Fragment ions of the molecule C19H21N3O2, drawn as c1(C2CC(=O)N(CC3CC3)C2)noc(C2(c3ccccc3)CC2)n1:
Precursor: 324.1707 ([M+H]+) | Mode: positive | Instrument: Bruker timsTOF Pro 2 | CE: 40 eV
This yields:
84.0451   5 <C4H6NO+>
91.0548   11 <C7H7+>
96.0451   4 <C5H6NO+>
110.0973   3 <C7H12N+>
115.0551   30 <C9H7+>
117.0705   100 <C9H9+>
210.1033   3 <C13H12N3+>
